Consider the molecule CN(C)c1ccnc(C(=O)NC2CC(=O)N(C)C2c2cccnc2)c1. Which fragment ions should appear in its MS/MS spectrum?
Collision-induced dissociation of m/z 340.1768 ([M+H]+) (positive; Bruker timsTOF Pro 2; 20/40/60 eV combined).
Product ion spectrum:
[340.178:100] | [121.077:71] | [166.098:70] | [175.087:53] | [118.066:12] | [149.072:9] | [139.088:7] | [147.093:6] | [117.058:6] | [91.055:5] | [94.066:4]
Collision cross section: 190.3
